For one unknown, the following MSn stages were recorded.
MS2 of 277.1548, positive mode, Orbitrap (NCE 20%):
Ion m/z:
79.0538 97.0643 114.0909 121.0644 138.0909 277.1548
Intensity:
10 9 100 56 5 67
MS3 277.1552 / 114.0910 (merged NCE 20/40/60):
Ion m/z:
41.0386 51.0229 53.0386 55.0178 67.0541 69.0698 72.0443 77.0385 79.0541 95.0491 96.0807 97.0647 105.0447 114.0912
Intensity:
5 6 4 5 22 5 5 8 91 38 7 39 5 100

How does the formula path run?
C15H21N2O3+, minus C9H9NO2 gives C6H12NO+
Q: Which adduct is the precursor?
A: [M+H]+
Q: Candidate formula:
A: C15H20N2O3
Q: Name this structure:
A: 1-[(3-methoxyphenyl)methyl]-3-{7-oxabicyclo[2.2.1]heptan-2-yl}urea
Q: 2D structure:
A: COc1cccc(CNC(=O)NC2CC3CCC2O3)c1
